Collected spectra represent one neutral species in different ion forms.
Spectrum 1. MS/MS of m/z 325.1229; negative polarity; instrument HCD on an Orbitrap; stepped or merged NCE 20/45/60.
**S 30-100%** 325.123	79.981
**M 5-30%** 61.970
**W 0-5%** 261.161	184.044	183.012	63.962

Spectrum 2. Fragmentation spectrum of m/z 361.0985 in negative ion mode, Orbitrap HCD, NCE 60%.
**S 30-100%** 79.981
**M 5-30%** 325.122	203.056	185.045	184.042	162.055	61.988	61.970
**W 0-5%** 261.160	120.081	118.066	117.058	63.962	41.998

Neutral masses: 326.1302 from 325.1229 as [M-H]-; 326.1291 from 361.0985 as [M+Cl]-.
{"formula": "C15H22N2O4S", "fragments": "from the [M-H]- precursor, 184.044 C8H10NO2S-; 79.981 H2NO2S-; 63.962 O2S-; 61.970 NOS-", "smiles": "Cc1cc(C(=O)NC2CCCOCC2)cc(S(N)(=O)=O)c1C"}
